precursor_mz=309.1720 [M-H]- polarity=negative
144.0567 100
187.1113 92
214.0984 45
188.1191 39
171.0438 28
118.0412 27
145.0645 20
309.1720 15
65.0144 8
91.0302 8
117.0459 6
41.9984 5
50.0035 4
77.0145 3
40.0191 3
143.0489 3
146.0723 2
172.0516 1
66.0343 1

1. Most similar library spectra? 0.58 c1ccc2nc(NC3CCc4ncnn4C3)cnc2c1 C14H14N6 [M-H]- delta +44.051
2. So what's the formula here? C18H22N4O
3. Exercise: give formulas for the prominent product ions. 214.0984 C12H12N3O-; 187.1113 C11H13N3-; 144.0567 C8H6N3-
4. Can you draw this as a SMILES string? c1ccn(C(C)C(=O)Nc2ccc3nc(CC(C)C)[nH]c3c2)c1
5. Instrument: Orbitrap ID-X, MSn scans merged into one pseudo-MS2
6. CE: stepped or merged NCE 20/40/60
